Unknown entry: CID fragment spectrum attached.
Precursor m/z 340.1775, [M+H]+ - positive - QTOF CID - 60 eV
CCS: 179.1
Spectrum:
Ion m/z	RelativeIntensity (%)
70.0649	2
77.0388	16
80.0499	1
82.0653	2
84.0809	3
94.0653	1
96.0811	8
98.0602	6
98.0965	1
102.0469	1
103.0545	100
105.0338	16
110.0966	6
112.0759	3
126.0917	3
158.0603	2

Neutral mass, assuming [M+H]+: 340.1775 - 1.0073 = 339.1702 Da.
Mass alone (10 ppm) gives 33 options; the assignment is C18H21N5O2, error +2.1 ppm, RDBE 11.
Formulas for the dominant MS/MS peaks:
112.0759 C6H10NO+, loss of C12H12N4O
110.0966 C7H12N+, loss of C11H10N4O2
98.0602 C5H8NO+, loss of C13H14N4O
96.0811 C6H10N+, loss of C12H12N4O2
84.0809 C5H10N+, loss of C13H12N4O2; tetrahydropyridinium (piperidine type)
77.0388 C6H5+, loss of C12H17N5O2; phenyl
Here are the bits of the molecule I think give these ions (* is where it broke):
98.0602 *N1CCCC(*)(O)C1
77.0388 *c1ccccc1
Annotation: OC1(Cn2ccnn2)CCCN(Cc2ncc(-c3ccccc3)o2)C1, C18H21N5O2
